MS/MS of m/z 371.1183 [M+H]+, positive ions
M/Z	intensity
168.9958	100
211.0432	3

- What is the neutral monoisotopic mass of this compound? 370.1100
- Provide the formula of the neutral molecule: C18H18N4O3S
- MS2 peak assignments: 211.0432 C10H11O3S+; 168.9958 C7H5O3S+
- Can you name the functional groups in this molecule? amide; sulfone; benzene ring
- Assigned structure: CCCS(=O)(=O)c1ccccc1C(=O)Nc1cccc(-c2nnc[nH]2)c1
- Assigned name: 2-(propane-1-sulfonyl)-N-[3-(4H-1,2,4-triazol-3-yl)phenyl]benzamide
- MS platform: Bruker timsTOF Pro 2
- Collision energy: 40 eV
- CCS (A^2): 181.0
